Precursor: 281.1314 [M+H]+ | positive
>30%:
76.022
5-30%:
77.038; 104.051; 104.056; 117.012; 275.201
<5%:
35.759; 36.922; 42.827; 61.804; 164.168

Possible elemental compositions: C14H20N2O2S (-1.5 ppm), C11H22Cl2N4 (+7.0 ppm), C9H18ClFN6O (+9.5 ppm); 24 CHNOPSFCl formulas within 10 ppm. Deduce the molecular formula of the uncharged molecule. C14H20N2O2S. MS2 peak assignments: 117.012 C3H5N2OS+; 104.056 C3H8N2O2+; 104.051 C4H10NS+; 77.038 C6H5+; 76.022 C2H6NS+. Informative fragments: 77.038 = phenyl. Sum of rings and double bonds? 6. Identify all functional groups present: urea; thioether; benzene ring. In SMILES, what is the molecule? Cc1ccccc1OCCNC(=O)N1CCSCC1. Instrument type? Bruker timsTOF Pro 2. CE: 60 eV. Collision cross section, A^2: 162.7.
